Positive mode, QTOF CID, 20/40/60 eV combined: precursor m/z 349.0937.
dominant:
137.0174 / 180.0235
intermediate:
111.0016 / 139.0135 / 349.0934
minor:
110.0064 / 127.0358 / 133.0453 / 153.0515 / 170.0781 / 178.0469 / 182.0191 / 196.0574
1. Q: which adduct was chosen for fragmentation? [M+H]+
2. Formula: C16H14F2N4OS
3. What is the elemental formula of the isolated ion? C16H15F2N4OS+
4. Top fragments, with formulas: 180.0235 C7H6N3OS+, 170.0781 C9H10F2N+
5. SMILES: O=C(NCc1cn2ccsc2n1)N1CCc2c(F)cc(F)cc2C1
